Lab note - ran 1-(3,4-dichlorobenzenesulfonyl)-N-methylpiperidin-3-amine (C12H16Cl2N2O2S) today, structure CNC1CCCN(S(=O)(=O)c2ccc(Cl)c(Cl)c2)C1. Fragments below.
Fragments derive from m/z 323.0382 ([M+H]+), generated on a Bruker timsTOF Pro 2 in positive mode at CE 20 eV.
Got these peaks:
[208.923,7] | [237.950,22]
[291.997,100] | [323.039,82]
